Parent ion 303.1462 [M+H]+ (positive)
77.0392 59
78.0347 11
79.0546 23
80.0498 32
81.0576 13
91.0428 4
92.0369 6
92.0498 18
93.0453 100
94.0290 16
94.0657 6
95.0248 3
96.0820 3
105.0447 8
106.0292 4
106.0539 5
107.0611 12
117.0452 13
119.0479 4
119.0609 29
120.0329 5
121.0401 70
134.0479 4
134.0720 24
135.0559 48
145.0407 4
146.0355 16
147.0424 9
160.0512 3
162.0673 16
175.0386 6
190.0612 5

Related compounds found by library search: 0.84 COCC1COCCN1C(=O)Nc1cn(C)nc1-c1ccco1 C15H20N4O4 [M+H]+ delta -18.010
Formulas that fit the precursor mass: C15H18N4O3 (+3.4 ppm), C10H19ClN8O (+6.3 ppm), C12H24F2O4S (+8.6 ppm), C10H16F2N8O (-8.6 ppm); 32 CHNOPSFCl formulas within 10 ppm
Molecular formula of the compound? C15H18N4O3
Any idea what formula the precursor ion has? C15H19N4O3+
Major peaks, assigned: 121.0401 C6H5N2O+; 93.0453 C5H5N2+; 77.0392 C6H5+
Canonical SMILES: C12CN(C(=O)Nc3cn(C)nc3-c3ccco3)CC1C2CO
MS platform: Bruker timsTOF Pro 2
Energy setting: 60 eV
